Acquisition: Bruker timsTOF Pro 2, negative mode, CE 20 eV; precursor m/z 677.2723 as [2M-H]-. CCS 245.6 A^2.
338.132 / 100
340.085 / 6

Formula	C16H19F2N3O3
Rdbe	8
